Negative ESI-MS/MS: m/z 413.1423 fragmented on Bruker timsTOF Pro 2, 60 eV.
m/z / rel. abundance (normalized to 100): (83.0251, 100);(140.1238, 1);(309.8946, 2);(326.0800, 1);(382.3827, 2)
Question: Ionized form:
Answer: [M+HCOO]-
Question: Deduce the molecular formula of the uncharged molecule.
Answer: C17H19F3N4O2
Question: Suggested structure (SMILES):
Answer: O=C(NCc1nonc1C)N1CCC(C)(c2ccc(C(F)(F)F)cc2)C1
